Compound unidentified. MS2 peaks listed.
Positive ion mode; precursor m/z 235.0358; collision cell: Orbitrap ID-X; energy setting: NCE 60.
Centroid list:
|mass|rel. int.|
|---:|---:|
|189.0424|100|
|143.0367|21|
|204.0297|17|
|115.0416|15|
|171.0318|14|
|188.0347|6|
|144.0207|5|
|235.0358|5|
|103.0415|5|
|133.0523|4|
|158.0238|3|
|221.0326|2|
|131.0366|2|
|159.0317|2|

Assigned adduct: [M+H]+. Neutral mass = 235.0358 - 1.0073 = 234.0285 Da.
Searched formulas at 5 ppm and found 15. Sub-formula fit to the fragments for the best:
C11H10N2S2 -0.1 ppm, 11%
C5H9F3N2O3S -0.3 ppm, 10%
C7H7FN2O6 -1.2 ppm, 4%
C10H6N2O5 +3.6 ppm, 100%
C8H8F2N2O2S +4.6 ppm, 77%
Second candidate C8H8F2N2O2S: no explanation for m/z 143.0367. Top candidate C10H6N2O5: C9H5NO+.
Assigned: C10H6N2O5; ppm error +3.6; rings + double bonds 9.
Candidate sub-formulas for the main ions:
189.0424 C10H7NO3+, loss of a nitro radical (NO2)
188.0347 C10H6NO3+, loss of HNO2
171.0318 C10H5NO2+, loss of H2NO3
143.0367 C9H5NO+, loss of CH2NO4
115.0416 C8H5N+, loss of C2H2NO5
Substructure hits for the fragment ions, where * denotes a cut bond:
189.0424 *c1cccc2c(=O)c(C(=O)O)c[nH]c12
188.0347 *c1cccc2c(=O)c(C(=O)O)c[nH]c12
171.0318 *C(=O)c1c[nH]c2c(*)cccc2c1=O
143.0367 *c1c[nH]c2c(*)cccc2c1=O
So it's O=C(O)c1c[nH]c2c([N+](=O)[O-])cccc2c1=O, which fits C10H6N2O5.
Structural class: Quinoline carboxylic acids
